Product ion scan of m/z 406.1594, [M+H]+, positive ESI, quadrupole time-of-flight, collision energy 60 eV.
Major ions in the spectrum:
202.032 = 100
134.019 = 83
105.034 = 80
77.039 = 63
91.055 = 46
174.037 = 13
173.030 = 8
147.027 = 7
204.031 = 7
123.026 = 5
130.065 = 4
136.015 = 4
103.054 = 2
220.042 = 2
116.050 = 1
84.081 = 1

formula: C23H23N3O2S
groups: amide, benzene ring, piperidine, thiazole
name: N-[1-(2-benzyl-1,3-thiazole-4-carbonyl)piperidin-4-yl]benzamide
smiles: O=C(NC1CCN(C(=O)c2csc(Cc3ccccc3)n2)CC1)c1ccccc1
